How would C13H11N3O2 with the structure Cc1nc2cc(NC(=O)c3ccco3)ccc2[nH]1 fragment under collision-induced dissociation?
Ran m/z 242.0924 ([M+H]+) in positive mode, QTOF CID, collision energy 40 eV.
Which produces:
mass/charge   INTENSITY  annotation
===================================
    95.0130          68     C5H3O2+
   131.0606          17     C8H7N2+
   133.0402          20
   146.0716          52     C8H8N3+
   147.0795          65
   149.0714          27
   174.0667         100    C9H8N3O+
   242.0930          21 C13H12N3O2+
